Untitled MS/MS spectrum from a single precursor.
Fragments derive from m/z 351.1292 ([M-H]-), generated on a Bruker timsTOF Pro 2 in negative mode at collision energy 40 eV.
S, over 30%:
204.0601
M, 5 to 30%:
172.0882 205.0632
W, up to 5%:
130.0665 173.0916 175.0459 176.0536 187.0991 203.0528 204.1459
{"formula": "C19H20N4OS", "groups": "amide, thioether, benzene ring", "smiles": "CCc1ccc(-c2nnc(SC(Cc3ccccc3)C(N)=O)[nH]2)cc1"}
